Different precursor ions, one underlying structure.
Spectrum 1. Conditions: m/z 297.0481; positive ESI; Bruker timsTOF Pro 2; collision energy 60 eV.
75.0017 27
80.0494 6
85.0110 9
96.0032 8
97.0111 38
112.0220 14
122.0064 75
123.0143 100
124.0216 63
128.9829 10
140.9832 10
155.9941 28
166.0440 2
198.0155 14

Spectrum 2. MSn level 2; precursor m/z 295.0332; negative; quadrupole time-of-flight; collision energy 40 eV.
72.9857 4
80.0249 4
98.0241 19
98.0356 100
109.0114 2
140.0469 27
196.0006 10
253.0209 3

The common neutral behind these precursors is 296.0408 from 297.0481 as [M+H]+, 296.0405 from 295.0332 as [M-H]-.
FORMULA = C11H12N4O2S2
FRAGMENTS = from the [M+H]+ precursor, 198.0155 C7H8N3S2+, 97.0111 C5H5S+, 96.0032 C5H4S+, 85.0110 C4H5S+
SMILES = CC(=O)NCC(=O)Nc1nc(-c2sccc2C)ns1
NAME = 2-acetamido-N-[3-(3-methylthiophen-2-yl)-1,2,4-thiadiazol-5-yl]acetamide
